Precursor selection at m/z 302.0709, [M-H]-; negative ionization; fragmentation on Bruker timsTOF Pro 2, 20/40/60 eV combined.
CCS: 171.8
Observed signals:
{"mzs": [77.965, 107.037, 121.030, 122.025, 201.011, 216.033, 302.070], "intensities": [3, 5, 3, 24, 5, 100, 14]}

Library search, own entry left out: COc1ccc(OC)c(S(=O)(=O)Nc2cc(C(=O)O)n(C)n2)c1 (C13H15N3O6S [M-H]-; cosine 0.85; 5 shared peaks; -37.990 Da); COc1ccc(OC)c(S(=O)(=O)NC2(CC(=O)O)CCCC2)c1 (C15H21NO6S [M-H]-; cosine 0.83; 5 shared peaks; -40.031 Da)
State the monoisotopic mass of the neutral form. 303.0777
Neutral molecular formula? C12H17NO6S
What's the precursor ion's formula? C12H16NO6S-
Which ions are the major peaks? 216.033 C8H10NO4S-, 201.011 C7H7NO4S-, 77.965 NO2S-
Predicted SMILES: COc1ccc(S(=O)(=O)NCC(C)C(=O)O)c(OC)c1
Compound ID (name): 3-(2,4-dimethoxybenzenesulfonamido)-2-methylpropanoic acid
